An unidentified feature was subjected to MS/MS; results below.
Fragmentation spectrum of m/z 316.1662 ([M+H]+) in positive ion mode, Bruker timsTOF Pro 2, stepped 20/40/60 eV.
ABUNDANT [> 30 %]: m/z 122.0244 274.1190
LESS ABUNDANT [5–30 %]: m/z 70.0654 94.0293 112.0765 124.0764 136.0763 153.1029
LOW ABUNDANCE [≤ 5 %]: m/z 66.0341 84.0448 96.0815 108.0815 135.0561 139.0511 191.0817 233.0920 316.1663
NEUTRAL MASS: 315.1583
PRECURSOR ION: C17H22N3O3+
FORMULA: C17H21N3O3
RDBE: 9
SMILES: Cc1cc(C2CCCN2C(=O)c2ccc(OC(C)C)nc2)on1
